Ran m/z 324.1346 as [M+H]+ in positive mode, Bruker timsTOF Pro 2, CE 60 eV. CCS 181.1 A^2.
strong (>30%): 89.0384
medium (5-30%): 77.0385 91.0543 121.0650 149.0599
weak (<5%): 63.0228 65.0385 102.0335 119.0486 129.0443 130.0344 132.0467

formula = C18H17N3O3
smiles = COCc1cccc(C(=O)NCc2nc3ccccc3c(=O)[nH]2)c1
